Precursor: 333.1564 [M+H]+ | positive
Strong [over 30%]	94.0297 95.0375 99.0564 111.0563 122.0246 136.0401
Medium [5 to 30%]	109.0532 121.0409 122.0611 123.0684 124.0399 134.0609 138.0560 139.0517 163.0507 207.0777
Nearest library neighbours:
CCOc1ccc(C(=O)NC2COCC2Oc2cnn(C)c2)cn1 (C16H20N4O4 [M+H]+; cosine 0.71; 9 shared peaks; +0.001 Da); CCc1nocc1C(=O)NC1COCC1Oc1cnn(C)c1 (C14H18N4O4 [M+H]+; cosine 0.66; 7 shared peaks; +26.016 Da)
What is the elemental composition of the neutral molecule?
C16H20N4O4
Candidate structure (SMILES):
CCOc1cc(C(=O)NC2COCC2Oc2cnn(C)c2)ccn1
What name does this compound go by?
2-ethoxy-N-[(3S,4S)-4-[(1-methyl-1H-pyrazol-4-yl)oxy]oxolan-3-yl]pyridine-4-carboxamide
MS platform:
Bruker timsTOF Pro 2
Energy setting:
60 eV
Collision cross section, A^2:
178.4
